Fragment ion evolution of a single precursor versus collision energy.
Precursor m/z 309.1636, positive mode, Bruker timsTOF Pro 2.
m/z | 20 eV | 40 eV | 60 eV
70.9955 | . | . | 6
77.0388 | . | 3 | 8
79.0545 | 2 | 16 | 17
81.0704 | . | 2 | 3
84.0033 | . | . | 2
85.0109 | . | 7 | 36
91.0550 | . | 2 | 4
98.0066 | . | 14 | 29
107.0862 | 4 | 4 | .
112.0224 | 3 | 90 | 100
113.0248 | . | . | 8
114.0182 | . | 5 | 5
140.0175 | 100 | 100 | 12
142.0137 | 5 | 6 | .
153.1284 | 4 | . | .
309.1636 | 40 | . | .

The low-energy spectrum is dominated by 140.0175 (C6H6NOS+), the high-energy spectrum by 112.0224 (C5H6NS+).
Which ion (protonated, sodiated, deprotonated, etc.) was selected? [M+H]+. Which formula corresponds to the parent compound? C16H24N2O2S. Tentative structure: CCOC1CC(NC(=O)CCc2cscn2)C12CCCC2.
